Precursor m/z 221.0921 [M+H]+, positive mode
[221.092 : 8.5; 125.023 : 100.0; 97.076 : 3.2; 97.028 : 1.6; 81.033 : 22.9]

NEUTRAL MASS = 220.0848
CANDIDATE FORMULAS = C11H12N2O3 (+0.1 ppm), C9H14F2N2S (+1.1 ppm), C6H13ClN6O (+4.0 ppm)
FORMULA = C11H12N2O3
FRAGMENTS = 125.023 C6H5O3+, 97.076 C5H9N2+, 81.033 C5H5O+
RDBE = 7
SMILES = Cc1cc(C)n(Cc2ccc(C(=O)O)o2)n1
INSTRUMENT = Orbitrap ID-X
COLLISION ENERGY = NCE 20%
